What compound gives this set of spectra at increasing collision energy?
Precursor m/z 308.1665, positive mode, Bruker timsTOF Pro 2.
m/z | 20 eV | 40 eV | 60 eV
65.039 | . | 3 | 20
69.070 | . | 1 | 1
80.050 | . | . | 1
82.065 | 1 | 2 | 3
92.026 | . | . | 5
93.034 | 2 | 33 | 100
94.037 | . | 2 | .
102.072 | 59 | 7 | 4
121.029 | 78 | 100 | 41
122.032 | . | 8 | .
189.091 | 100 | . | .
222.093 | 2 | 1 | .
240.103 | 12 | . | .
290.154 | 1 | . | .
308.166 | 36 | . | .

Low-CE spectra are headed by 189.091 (C12H13O2+); high-CE spectra are headed by 93.034 (C6H5O+).
Adduct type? [M+H]+
Candidate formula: C17H22FNO3
Top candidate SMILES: C(C)(C)=CCOc1cccc(C(=O)N2CC(F)CC2CO)c1
